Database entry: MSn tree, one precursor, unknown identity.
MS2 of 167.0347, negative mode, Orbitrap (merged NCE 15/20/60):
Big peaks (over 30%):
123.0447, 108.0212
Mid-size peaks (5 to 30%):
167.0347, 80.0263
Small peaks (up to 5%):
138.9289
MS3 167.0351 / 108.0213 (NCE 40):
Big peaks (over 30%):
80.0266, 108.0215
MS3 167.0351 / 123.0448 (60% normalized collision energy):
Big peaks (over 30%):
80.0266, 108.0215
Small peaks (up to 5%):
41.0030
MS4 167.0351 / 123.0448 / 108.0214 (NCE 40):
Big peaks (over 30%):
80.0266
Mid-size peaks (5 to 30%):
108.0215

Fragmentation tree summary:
C8H7O4-, minus C2H3O2 gives C6H4O2-
C8H7O4-, minus CO2 gives C7H7O2-, minus CH3 gives C6H4O2-
adduct: [M-H]-
formula: C8H8O4
np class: Shikimates and Phenylpropanoids; Phenolic acids (C6-C1)
smiles: COc1cccc(O)c1C(=O)O
name: 2-Hydroxy-6-methoxybenzoic acid
reported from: Securidaca longipedunculata, Leptosphaeria spegazzinii and others
